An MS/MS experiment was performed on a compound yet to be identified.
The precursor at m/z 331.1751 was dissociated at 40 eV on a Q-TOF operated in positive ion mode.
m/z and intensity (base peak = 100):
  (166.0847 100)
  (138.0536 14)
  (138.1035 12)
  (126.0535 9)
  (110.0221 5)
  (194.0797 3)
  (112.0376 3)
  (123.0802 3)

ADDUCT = [M+H]+
NEUTRAL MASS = 330.1667
FORMULA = C15H21F3N4O
RDBE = 6
GROUPS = amide; tertiary amine; pyridine; piperidine; trifluoromethyl
SMILES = CN(C)c1ncccc1NC(=O)C1CCCN(CC(F)(F)F)C1
NAME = N-[2-(dimethylamino)pyridin-3-yl]-1-(2,2,2-trifluoroethyl)piperidine-3-carboxamide
